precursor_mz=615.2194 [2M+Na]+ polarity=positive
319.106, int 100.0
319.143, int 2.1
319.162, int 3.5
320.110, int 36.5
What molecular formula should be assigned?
C17H16N2O3
Which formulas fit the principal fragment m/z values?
319.106 C17H16N2NaO3+
Instrument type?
Bruker timsTOF Pro 2
Energy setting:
stepped 20/40/60 eV
Collision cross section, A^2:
231.7
